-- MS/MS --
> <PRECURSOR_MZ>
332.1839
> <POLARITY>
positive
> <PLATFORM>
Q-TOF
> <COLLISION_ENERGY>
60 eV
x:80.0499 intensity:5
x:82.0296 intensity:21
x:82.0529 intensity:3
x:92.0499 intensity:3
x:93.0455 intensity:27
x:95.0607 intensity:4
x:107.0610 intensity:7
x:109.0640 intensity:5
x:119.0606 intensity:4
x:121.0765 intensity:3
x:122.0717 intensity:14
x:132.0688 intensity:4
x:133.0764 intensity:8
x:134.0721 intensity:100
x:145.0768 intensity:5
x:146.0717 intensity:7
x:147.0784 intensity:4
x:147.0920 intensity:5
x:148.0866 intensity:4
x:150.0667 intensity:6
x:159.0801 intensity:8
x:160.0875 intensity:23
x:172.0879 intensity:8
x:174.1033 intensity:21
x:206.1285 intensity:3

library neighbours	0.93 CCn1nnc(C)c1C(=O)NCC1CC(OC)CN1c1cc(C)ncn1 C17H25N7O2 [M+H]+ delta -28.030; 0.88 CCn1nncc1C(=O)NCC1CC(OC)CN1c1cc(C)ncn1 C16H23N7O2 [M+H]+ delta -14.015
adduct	[M+H]+
candidate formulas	C15H21N7O2 (+2.9 ppm), C12H27F2N3O3S (+7.6 ppm), C9H26ClN7O4 (+9.5 ppm); 32 CHNOPSFCl formulas within 10 ppm
formula	C15H21N7O2
precursor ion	C15H22N7O2+
fragments	174.1033 C10H12N3+, 160.0875 C9H10N3+, 134.0721 C7H8N3+, 93.0455 C5H5N2+, 82.0296 C4H4NO+
groups	amide, methoxy, pyrrolidine, pyrimidine
smiles	COC1CC(CNC(=O)c2cnnn2C)N(c2cc(C)ncn2)C1
